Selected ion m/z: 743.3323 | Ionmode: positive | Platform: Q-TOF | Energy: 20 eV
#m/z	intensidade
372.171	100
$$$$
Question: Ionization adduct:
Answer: [2M+H]+
Question: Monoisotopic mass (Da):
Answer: 371.1627
Question: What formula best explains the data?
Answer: C15H25N5O4S
